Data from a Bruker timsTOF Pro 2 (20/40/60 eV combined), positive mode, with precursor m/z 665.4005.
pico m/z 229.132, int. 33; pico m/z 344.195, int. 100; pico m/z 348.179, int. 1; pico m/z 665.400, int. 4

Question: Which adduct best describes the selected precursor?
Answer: [2M+Na]+
Question: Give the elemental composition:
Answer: C17H27N3O3
Question: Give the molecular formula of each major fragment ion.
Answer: 344.195 C17H27N3NaO3+, 229.132 C12H18N2NaO+
Question: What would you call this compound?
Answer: 1-[3-(cyclohexylmethoxy)pyridin-2-yl]-3-(2-hydroxy-2-methylpropyl)urea
Question: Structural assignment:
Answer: CC(C)(O)CNC(=O)Nc1ncccc1OCC1CCCCC1
